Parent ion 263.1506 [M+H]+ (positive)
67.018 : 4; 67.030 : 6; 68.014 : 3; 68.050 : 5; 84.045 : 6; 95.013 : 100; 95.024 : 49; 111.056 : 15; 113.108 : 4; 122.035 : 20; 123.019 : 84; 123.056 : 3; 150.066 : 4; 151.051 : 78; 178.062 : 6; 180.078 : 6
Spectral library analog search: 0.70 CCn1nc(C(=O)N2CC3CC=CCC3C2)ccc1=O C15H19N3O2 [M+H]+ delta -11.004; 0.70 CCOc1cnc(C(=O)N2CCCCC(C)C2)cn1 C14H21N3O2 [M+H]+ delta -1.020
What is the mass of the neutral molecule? 262.1430
Formula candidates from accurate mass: C13H18N4O2 (+1.3 ppm), C13H26OS2 (+3.1 ppm), C12H23ClN2O2 (-5.7 ppm); 8 CHNOPSFCl formulas within 10 ppm
Predicted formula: C13H18N4O2
The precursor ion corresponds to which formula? C13H19N4O2+
Suggested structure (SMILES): CCn1nc(C(=O)N(CC)CC(C)C#N)ccc1=O
Instrument: Bruker timsTOF Pro 2
CE: 40 eV
CCS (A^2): 161.9
